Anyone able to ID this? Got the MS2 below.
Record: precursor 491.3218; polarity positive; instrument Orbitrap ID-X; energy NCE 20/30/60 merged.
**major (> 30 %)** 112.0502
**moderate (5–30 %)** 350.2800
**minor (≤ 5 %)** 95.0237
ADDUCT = [M+H]+
FORMULA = C26H42N4O5
NAME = Sapacitabine
SMILES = CCCCCCCCCCCCCCCC(=O)Nc1ccn(C2OC(CO)C(O)C2C#N)c(=O)n1
